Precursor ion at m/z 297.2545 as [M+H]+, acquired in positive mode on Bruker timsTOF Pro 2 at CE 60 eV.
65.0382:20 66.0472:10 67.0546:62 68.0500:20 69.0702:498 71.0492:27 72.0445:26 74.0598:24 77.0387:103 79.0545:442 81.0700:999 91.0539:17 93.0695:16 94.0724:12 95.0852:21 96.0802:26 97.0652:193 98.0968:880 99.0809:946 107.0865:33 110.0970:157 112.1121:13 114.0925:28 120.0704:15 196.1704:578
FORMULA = C17H32N2O2
PRECURSOR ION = C17H33N2O2+
FRAGMENTS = 99.0809 C6H11O+; 98.0968 C6H12N+; 81.0700 C6H9+
GROUPS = amide, secondary amine
SMILES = O=C(N(CC)CC)C1(NCC2CCOCC2)CCCCC1
NAME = N,N-diethyl-1-{[(oxan-4-yl)methyl]amino}cyclohexane-1-carboxamide
